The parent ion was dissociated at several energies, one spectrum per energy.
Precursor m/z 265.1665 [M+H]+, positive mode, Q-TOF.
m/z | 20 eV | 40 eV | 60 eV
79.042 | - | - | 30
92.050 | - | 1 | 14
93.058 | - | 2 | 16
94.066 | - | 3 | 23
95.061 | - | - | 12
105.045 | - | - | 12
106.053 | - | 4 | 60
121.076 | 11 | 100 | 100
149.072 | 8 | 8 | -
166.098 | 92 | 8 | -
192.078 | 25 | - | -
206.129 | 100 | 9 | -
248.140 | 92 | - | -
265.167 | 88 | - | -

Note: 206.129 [C11H16N3O+] is the top peak at low CE, replaced by 121.076 [C7H9N2+] once the energy is high.
1. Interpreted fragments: 248.140 C13H18N3O2+; 206.129 C11H16N3O+; 166.098 C8H12N3O+; 121.076 C7H9N2+; 106.053 C6H6N2+; 105.045 C6H5N2+; 95.061 C5H7N2+; 94.066 C6H8N+
2. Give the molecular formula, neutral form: C13H20N4O2
3. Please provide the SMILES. CN(C)c1ccnc(C(=O)NC(C)(C)CC(N)=O)c1
4. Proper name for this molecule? 3-{[4-(dimethylamino)pyridin-2-yl]formamido}-3-methylbutanamide
